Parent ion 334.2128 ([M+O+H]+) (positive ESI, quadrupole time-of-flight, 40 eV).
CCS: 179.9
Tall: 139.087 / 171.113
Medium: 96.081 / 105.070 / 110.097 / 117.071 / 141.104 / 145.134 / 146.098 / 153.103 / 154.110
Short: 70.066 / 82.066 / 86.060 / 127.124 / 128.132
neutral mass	317.2103
candidate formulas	C18H27N3O2 (+0.9 ppm), C13H28ClN7 (+3.6 ppm), C16H32NO3P (-4.3 ppm), C16H26F3N3 (+8.6 ppm), C14H23N9 (+9.4 ppm); 12 CHNOPSFCl formulas within 10 ppm
formula	C18H27N3O2
precursor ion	C18H28N3O3+
smiles	CCN1CC(C)C(NC(=O)NCC2Cc3ccccc3CO2)C1
